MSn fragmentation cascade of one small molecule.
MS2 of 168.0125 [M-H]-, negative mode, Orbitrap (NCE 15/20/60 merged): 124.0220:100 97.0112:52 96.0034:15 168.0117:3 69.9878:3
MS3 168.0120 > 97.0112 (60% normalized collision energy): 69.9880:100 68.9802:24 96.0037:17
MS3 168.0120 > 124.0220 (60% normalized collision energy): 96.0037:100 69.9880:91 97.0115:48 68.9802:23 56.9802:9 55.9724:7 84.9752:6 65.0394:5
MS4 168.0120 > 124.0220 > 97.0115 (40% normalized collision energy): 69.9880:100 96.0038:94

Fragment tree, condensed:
C7H6NO2S- -(CO2)-> C6H6NS- -(CHN)-> C5H5S-
1. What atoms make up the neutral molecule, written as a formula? C7H7NO2S
2. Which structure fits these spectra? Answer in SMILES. O=C(O)c1scnc1C1CC1
